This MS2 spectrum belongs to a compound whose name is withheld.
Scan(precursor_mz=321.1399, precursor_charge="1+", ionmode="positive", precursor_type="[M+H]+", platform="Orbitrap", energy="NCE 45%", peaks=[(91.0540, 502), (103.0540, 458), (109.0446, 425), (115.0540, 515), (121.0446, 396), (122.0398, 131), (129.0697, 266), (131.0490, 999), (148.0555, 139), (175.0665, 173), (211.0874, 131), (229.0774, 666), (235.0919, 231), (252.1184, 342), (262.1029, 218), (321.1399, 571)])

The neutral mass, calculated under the [M+H]+ assumption, is 321.1399 - 1.0073 = 320.1326 Da.
Q: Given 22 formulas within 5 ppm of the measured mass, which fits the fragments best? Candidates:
C20H17FN2O +0.4 ppm, 100%
C10H15F3N8O +1.7 ppm, 95%
C17H18F2N2O2 -3.2 ppm, 90%
Formula C20H17FN2O matches the most product ion signal (+0.4 ppm, 13 rings plus double bonds).
Subformula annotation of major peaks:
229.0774 C13H10FN2O+, loss of C7H8
115.0540 C9H7+, loss of C11H11FN2O
109.0446 C7H6F+, loss of C13H12N2O; fluorobenzyl
103.0540 C8H7+, loss of C12H11FN2O
91.0540 C7H7+, loss of C13H11FN2O; benzyl/tropylium
Substructures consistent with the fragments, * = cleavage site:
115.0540 *CC(C*)c1ccccc1
91.0540 *C(*)c1ccccc1
Compound: 5-(4-fluorophenyl)-3-methyl-7-phenyl-7,8-dihydro-6H-isoxazolo[4,5-b]azepine. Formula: C20H17FN2O. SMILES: Cc1noc2c1N=C(c1ccc(F)cc1)CC(c1ccccc1)C2.
